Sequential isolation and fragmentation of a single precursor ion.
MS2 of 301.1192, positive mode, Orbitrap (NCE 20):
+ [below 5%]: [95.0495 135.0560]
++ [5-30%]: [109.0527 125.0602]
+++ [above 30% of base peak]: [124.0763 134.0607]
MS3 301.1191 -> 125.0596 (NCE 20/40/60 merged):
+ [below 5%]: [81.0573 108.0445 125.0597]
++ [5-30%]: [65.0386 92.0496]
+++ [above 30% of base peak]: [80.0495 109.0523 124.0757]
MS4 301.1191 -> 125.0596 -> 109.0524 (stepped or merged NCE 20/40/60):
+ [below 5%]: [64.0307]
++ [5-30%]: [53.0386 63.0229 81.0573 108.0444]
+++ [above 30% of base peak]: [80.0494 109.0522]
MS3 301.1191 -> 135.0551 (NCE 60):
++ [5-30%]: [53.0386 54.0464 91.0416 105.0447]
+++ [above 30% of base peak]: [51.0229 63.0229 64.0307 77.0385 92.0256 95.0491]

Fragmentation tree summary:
C16H17N2O4+ -(C9H10O3)-> C7H7N2O+
Q: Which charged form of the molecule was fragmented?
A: [M+H]+
Q: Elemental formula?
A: C16H16N2O4
Q: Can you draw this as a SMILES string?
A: COc1ccc(C=NOC(=O)Nc2ccccc2OC)cc1
